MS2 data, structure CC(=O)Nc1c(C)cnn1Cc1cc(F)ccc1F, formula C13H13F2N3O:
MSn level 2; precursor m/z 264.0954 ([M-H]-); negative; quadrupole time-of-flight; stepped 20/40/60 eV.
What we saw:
202.079:100 "C11H9FN3-"
201.071:23
200.063:22 "C11H7FN3-"
186.047:18 "C10H5FN3-"
174.073:14 "C11H9FN-"
122.037:13 "C5H4N3O-"
244.089:11 "C13H11FN3O-"
158.042:10
264.096:10 "C13H12F2N3O-"
93.015:4 "C6H2F-"
79.030:4 "C4H3N2-"
134.042:3
CCS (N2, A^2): 157.2
